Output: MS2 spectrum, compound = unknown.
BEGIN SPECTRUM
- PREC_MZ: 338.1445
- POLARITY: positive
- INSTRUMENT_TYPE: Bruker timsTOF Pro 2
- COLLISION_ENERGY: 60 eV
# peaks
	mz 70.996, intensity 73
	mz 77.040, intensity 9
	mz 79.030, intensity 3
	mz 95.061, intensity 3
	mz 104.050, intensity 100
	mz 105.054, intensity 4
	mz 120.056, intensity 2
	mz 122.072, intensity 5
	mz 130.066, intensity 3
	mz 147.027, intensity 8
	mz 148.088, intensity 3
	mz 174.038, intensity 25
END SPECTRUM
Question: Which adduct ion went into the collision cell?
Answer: [M+H]+
Question: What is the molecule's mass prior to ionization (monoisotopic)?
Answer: 337.1361
Question: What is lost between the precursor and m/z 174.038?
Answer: C8H12N4
Question: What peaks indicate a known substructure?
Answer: 77.040 = phenyl
Question: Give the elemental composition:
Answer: C18H19N5S
Question: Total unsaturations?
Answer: 12
Question: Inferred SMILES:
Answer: c1ccc(-c2nc(CN3CCN(c4cnccn4)CC3)cs2)cc1
Question: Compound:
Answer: 2-{4-[(2-phenyl-1,3-thiazol-4-yl)methyl]piperazin-1-yl}pyrazine
